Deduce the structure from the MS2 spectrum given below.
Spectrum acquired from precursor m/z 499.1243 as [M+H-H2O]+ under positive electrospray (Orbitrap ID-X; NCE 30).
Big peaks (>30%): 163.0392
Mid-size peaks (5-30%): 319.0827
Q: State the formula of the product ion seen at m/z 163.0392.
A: C9H7O3+
Q: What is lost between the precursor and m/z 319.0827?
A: C9H8O4
Q: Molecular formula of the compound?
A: C25H24O12
Q: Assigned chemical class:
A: Organooxygen compounds / Alcohols and polyols
Q: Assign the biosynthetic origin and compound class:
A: Shikimates and Phenylpropanoids / Phenylpropanoids (C6-C3) / Cinnamic acids and derivatives
Q: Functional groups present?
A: carboxylic acid; ester; phenol; alcohol; benzene ring
Q: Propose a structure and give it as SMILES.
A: O=C(C=Cc1ccc(O)c(O)c1)OC1CC(O)(C(=O)O)CC(OC(=O)C=Cc2ccc(O)c(O)c2)C1O
Q: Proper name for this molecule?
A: Dicaffeoylquinic acid
Q: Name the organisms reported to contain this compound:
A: Ipomoea batatas, Solidago canadensis, Pyrus communis, Phagnalon rupestre and others
